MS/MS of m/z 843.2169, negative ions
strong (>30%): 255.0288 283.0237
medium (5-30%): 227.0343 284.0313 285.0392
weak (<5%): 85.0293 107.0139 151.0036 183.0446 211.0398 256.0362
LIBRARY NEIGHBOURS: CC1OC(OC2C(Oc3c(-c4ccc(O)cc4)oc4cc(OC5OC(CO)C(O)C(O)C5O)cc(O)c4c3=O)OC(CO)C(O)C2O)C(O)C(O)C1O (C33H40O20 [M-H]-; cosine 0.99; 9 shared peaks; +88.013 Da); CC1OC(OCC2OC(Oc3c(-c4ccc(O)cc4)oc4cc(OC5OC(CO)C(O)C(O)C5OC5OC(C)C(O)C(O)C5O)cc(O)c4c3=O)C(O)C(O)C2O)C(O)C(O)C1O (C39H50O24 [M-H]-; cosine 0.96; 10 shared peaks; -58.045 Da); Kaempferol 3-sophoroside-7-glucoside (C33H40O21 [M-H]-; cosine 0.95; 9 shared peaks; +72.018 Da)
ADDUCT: [M+HCOO]-
FORMULA: C35H42O21
FRAGMENTS: 285.0392 C15H9O6-, 284.0313 C15H8O6-, 283.0237 C15H7O6-, 255.0288 C14H7O5-
DIAGNOSTIC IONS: 151.0036 = flavonoid A-ring RDA ion (1,3A-)
GROUPS: ester; phenol; alcohol; glycoside; benzene ring
SMILES: c1(-c2ccc(O)cc2)oc2cc(OC3OC(CO)C(O)C(O)C3O)cc(O)c2c(=O)c1OC1OC(COC(C)=O)C(O)C(O)C1OC1OC(C)C(O)C(O)C1O
INSTRUMENT: Orbitrap ID-X
COLLISION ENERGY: NCE 60
